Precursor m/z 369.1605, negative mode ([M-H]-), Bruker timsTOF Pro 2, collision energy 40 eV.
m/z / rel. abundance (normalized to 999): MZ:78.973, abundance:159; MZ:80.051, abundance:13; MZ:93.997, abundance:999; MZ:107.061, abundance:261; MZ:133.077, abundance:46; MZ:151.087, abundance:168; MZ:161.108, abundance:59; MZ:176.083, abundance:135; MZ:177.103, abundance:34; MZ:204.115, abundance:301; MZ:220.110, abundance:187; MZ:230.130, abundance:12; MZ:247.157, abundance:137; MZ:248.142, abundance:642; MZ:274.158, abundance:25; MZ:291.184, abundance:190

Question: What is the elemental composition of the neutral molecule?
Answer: C16H26N4O4S
Question: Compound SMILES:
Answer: CC1Cc2c(C(=O)N3CCN(S(C)(=O)=O)C(C)(C)C3)n[nH]c2C(C)O1
